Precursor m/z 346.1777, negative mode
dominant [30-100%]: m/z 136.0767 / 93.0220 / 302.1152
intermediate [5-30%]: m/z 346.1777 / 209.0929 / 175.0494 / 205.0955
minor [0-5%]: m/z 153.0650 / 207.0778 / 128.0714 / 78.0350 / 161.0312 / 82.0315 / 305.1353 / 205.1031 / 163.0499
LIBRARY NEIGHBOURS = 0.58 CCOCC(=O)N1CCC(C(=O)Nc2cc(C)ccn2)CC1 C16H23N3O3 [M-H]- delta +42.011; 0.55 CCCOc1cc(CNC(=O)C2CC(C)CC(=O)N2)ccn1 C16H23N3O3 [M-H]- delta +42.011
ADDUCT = [M-H]-
CANDIDATE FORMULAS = C18H25N3O4 (+1.4 ppm), C16H30NO5P (-3.4 ppm), C12H26N7O3P (+4.3 ppm), C18H25F4NO (-6.5 ppm), C13H23F2N7O2 (-9.1 ppm); 35 CHNOPSFCl formulas within 10 ppm
FORMULA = C18H25N3O4
PRECURSOR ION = C18H24N3O4-
FRAGMENTS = 209.0929 C10H13N2O3-; 205.0955 C11H13N2O2-; 175.0494 C9H7N2O2-; 153.0650 C7H9N2O2-; 136.0767 C8H10NO-; 128.0714 C6H10NO2-; 93.0220 C5H3NO-; 78.0350 C5H4N-
SMILES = CC(C)Oc1cncc(C(=O)NC2CCN(C3CCOCC3)C2=O)c1
INSTRUMENT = Bruker timsTOF Pro 2
COLLISION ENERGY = 40 eV
CCS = 194.5
